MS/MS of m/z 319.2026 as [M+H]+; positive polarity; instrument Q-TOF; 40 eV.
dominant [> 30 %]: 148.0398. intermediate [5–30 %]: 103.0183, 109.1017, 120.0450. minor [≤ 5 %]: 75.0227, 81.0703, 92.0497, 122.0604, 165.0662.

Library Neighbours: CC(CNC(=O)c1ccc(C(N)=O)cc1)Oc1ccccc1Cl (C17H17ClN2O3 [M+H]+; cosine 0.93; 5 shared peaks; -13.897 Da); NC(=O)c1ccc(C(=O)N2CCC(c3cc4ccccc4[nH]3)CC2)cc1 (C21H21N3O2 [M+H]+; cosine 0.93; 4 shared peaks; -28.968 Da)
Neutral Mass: 318.1943
Formula: C18H26N2O3
Fragments: 148.0398 C8H6NO2+; 120.0450 C7H6NO+; 103.0183 C7H3O+
Smiles: CCOC1CC(NC(=O)c2ccc(C(N)=O)cc2)C1(CC)CC
